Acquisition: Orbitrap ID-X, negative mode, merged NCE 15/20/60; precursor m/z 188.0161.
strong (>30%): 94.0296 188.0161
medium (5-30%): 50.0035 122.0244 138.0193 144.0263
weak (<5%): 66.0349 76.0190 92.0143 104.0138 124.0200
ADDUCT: [M-H]-
FRAGMENTS: 144.0263 C6H4F2NO-; 138.0193 C6H4NO3-; 124.0200 C6H3FNO-; 122.0244 C6H4NO2-; 94.0296 C5H4NO-; 76.0190 C5H2N-
FORMULA: C7H5F2NO3
SMILES: O=C(O)c1cccc(OC(F)F)n1
NAME: 6-(Difluoromethoxy)picolinic acid
